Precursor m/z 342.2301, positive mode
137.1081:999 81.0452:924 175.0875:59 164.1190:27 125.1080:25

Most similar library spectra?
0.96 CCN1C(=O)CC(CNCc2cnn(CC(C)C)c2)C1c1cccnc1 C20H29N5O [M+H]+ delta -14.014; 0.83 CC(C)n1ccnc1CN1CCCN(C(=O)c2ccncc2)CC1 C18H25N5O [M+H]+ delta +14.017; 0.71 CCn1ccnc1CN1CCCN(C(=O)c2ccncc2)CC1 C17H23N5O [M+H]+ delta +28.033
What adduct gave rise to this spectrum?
[M+H]+
Which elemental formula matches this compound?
C19H27N5O
Canonical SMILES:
CC(C)Cn1cc(CNCC2CC(=O)N(C)C2c2cccnc2)cn1
Instrument:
Bruker timsTOF Pro 2
Which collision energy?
40 eV
